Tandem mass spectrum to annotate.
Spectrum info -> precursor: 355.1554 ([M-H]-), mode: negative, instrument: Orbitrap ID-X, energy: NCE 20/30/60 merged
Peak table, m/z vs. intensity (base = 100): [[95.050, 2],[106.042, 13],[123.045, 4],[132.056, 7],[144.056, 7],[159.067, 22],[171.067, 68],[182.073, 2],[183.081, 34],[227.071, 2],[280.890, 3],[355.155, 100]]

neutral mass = 356.1637
precursor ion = C22H19N4O-
formula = C22H20N4O
smiles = Nc1ccc2ncnc(NCCc3ccc(Oc4ccccc4)cc3)c2c1
